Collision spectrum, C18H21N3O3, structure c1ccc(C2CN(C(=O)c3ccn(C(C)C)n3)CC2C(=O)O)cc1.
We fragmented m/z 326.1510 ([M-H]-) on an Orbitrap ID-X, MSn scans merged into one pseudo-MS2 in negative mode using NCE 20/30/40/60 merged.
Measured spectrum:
41.998 340 CNO-
67.030 30 C3H3N2-
109.077 26 C6H9N2-
115.055 69 C9H7-
117.071 999 C9H9-
152.082 299 C7H10N3O-
326.150 596 C18H20N3O3-
